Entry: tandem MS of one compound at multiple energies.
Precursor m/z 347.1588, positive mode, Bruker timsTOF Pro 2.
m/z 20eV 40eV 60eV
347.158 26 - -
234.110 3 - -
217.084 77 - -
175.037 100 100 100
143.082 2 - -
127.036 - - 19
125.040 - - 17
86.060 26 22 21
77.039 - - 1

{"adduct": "[M+H]+", "formula": "C16H21F3N2O3", "smiles": "CC(C)Oc1ccc(CNC(=O)C2COCCN2)c(C(F)(F)F)c1"}
